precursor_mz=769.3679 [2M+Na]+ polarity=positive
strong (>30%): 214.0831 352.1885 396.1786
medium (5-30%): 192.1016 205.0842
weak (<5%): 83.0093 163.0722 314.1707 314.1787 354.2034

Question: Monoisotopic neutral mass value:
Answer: 373.1889
Question: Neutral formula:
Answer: C21H27NO5
Question: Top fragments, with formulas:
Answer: 396.1786 C21H27NNaO5+; 352.1885 C20H27NNaO3+; 214.0831 C11H13NNaO2+
Question: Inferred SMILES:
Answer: C1=CCCCC1CC(=O)N1CCc2cc(OC)c(OC)cc2C1CC(=O)O
Question: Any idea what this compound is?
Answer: 2-{2-[2-(cyclohex-2-en-1-yl)acetyl]-6,7-dimethoxy-1,2,3,4-tetrahydroisoquinolin-1-yl}acetic acid
Question: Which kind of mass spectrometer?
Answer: Bruker timsTOF Pro 2
Question: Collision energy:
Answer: 60 eV
Question: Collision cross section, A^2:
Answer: 267.6
